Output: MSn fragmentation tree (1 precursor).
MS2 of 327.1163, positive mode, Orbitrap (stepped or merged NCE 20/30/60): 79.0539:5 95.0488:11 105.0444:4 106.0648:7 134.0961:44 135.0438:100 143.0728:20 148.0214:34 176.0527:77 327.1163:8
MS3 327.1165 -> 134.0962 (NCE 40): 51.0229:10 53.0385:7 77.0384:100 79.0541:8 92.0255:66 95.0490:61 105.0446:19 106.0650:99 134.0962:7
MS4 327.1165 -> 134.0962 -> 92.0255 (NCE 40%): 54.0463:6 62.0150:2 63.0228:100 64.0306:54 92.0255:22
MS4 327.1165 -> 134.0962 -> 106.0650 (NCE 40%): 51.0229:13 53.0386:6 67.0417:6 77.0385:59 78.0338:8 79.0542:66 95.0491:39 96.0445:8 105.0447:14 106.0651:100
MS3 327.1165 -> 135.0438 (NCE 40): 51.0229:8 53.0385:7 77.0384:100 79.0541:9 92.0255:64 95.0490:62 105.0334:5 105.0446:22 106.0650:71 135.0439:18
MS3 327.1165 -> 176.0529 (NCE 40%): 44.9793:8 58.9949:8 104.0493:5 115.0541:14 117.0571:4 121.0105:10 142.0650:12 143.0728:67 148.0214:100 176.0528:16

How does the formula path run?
C18H19N2O2S+ -(C9H7NO2S)-> C9H12N+ -(C2H4)-> C7H8N+
C18H19N2O2S+ -(C10H12N2S)-> C8H7O2+
C18H19N2O2S+ -(C8H9NO2)-> C10H10NS+
Question: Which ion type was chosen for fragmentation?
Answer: [M+H]+
Question: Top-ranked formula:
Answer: C18H18N2O2S
Question: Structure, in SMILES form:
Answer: COc1ccccc1C(=O)NC(=S)N1CCCc2ccccc21
